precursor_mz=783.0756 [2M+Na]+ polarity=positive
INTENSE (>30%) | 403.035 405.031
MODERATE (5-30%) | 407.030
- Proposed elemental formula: C16H14Cl2N4O3
- MS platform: Bruker timsTOF Pro 2
- Collision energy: stepped 20/40/60 eV
- Collision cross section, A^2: 259.1
